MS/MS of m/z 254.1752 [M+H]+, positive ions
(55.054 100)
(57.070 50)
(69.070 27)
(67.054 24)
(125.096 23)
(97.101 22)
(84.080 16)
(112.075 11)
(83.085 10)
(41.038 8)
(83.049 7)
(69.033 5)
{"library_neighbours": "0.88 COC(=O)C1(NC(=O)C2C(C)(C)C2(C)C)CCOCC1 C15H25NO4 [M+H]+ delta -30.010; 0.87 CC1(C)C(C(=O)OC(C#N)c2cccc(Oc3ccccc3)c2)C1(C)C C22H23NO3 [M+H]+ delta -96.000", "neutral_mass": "253.1678", "formula": "C14H23NO3", "fragments": "69.070 C5H9+; 57.070 C4H9+; 55.054 C4H7+", "diagnostic_ions": "84.080 = tetrahydropyridinium (piperidine type); 57.070 = butyl cation", "smiles": "C(=O)(C1C(C)(C)C1(C)C)N1CCC(C(=O)O)CC1", "instrument": "Orbitrap ID-X", "collision_energy": "NCE 60%"}
